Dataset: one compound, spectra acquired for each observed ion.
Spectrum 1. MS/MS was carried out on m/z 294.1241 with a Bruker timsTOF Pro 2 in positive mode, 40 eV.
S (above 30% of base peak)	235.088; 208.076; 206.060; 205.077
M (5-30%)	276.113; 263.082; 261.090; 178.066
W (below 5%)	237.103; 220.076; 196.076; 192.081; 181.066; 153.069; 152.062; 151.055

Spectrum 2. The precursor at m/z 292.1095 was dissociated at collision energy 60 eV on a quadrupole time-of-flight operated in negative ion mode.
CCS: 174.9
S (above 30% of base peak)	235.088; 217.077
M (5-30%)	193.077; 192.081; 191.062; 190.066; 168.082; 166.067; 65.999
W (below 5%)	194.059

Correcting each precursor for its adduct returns 293.1168 from 294.1241 as [M+H]+, 293.1168 from 292.1095 as [M-H]-.
Formula	C17H15N3O2
Fragments	from the [M-H]- precursor, 235.088 C15H11N2O-, 217.077 C15H9N2-, 193.077 C13H9N2-, 191.062 C13H7N2-
Smiles	c1ccc(-c2ccc3nc(CC(=O)NC)[nH]c(=O)c3c2)cc1
